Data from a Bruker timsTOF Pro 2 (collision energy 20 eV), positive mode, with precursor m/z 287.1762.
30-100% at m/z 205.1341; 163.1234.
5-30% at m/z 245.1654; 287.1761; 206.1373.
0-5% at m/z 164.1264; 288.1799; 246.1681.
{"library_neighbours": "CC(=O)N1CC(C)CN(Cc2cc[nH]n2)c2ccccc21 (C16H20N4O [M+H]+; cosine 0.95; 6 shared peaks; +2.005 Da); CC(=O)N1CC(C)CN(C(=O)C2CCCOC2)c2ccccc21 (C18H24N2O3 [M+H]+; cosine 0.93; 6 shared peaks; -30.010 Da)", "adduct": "[M+H]+", "neutral_mass": "286.1681", "candidate_formulas": "C12H25F3N2S (-0.5 ppm), C17H22N2O2 (+2.8 ppm), C16H27ClO2 (-3.6 ppm), C7H20F2N8O2 (+4.2 ppm), C14H26ClF3 (+4.9 ppm); 17 CHNOPSFCl formulas within 10 ppm", "formula": "C17H22N2O2", "fragments": "245.1654 C15H21N2O+, 205.1341 C12H17N2O+, 163.1234 C10H15N2+", "smiles": "CC(=O)N1CC(C)CN(C(=O)C2CCC2)c2ccccc21"}
